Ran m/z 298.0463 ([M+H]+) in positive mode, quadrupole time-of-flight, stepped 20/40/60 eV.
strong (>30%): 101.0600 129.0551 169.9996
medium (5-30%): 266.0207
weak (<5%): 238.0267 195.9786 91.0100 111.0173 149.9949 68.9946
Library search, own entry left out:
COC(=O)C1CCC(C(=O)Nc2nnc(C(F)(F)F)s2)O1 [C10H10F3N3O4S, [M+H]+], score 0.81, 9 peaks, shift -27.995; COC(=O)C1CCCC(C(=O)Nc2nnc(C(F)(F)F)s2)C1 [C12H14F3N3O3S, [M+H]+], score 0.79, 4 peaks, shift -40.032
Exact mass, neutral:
297.0395
Possible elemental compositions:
C9H10F3N3O3S (-1.6 ppm), C11H14ClF2NO2S (-3.9 ppm), C13H10F2NO3P (+8.0 ppm), C9H13F2N3O2S2 (-9.1 ppm), C6H14ClF2N3O4S (+9.6 ppm); 55 CHNOPSFCl formulas within 10 ppm
Neutral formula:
C9H10F3N3O3S
Key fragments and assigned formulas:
266.0207 C8H7F3N3O2S+, 238.0267 C7H7F3N3OS+, 195.9786 C4HF3N3OS+, 129.0551 C6H9O3+, 101.0600 C5H9O2+
Moieties:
ester, amide, methoxy, trifluoromethyl
Candidate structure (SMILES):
COC(=O)CCCC(=O)Nc1nnc(C(F)(F)F)s1
